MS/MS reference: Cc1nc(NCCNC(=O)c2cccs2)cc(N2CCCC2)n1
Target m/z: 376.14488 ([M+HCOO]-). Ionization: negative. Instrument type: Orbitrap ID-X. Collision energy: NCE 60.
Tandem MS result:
high | 44.99791
mid | 41.99825 [CNO-]; 82.99592 [C4H3S-]
